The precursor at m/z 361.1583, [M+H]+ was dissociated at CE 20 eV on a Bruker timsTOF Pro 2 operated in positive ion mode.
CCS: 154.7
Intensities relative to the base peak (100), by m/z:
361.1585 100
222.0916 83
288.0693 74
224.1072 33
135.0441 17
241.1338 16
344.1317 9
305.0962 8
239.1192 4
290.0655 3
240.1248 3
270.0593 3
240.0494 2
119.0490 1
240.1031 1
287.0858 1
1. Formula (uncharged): C19H24N2O3S
2. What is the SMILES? CC(C)(C)S(=O)(=O)Cc1cccc(NC(=O)c2cccc(CN)c2)c1
3. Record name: 3-(aminomethyl)-N-{3-[(2-methylpropane-2-sulfonyl)methyl]phenyl}benzamide
